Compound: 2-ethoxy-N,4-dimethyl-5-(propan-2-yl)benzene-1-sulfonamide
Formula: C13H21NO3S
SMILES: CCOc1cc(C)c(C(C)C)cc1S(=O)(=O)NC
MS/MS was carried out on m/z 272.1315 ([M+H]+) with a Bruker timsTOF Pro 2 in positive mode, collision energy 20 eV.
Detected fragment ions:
135.081|4 = C9H11O+ / 149.096|3 = C10H13O+ / 153.037|5 = C8H9OS+ / 181.032|4 = C9H9O2S+ / 182.039|3 = C9H10O2S+ / 197.064|100 = C10H13O2S+
199.061|7 / 223.079|6 = C12H15O2S+ / 241.089|8 = C12H17O3S+
Ion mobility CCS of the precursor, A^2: 163.6
